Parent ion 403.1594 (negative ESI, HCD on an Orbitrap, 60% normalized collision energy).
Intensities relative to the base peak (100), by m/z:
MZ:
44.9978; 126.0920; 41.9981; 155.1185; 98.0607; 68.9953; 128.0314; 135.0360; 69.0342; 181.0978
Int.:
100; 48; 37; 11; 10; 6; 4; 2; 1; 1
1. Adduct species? [M+HCOO]-
2. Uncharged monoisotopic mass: 358.1617
3. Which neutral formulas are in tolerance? C16H21F3N4O2 (-1.3 ppm), C19H28F2S2 (+3.2 ppm), C18H25ClF2N2O (-3.2 ppm), C16H27ClN4OS (+5.0 ppm); 35 CHNOPSFCl formulas within 5 ppm
4. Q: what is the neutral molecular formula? C16H21F3N4O2
5. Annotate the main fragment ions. 155.1185 C8H15N2O-, 126.0920 C7H12NO-, 41.9981 CNO-
6. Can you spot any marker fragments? 41.9981 = cyanate
7. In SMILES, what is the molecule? CCNC(=O)C1(CNC(=O)NCc2cnccc2C(F)(F)F)CCC1
